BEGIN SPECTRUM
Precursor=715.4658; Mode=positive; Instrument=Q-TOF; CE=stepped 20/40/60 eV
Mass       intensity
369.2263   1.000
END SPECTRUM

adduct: [2M+Na]+
neutral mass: 346.2369
formula: C19H30N4O2
